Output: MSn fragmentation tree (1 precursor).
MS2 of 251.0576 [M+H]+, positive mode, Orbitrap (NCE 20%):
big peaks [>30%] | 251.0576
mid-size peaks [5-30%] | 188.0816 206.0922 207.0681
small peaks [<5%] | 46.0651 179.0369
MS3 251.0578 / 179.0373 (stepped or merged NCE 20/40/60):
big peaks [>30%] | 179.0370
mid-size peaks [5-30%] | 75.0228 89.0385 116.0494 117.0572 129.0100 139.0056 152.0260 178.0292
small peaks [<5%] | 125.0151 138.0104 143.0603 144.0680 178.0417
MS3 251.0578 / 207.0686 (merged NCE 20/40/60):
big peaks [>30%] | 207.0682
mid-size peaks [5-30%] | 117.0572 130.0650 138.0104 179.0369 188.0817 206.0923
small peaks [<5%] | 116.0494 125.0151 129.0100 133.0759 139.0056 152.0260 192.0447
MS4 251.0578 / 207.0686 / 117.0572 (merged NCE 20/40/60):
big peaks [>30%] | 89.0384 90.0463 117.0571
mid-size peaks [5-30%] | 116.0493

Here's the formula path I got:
C12H12ClN2O2+, minus C3H4O2 gives C9H8ClN2+
C12H12ClN2O2+, minus CO2 gives C11H12ClN2+
Q: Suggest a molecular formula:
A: C12H11ClN2O2
Q: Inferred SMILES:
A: CCc1c(C(=O)O)cnn1-c1ccccc1Cl
